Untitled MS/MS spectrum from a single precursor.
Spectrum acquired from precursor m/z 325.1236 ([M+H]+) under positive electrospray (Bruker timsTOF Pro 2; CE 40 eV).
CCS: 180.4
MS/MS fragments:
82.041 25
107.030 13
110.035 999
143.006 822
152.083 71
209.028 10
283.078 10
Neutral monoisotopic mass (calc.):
324.1153
Q: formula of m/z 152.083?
C7H10N3O+
Loss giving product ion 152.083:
C8H9ClFN
Top-ranked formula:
C15H18ClFN4O
Functional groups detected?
urea; benzene ring; pyrazole; aryl fluoride; aryl chloride
Tentative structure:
c1(F)cc(CN(C)C(=O)Nc2cnn(C(C)C)c2)ccc1Cl
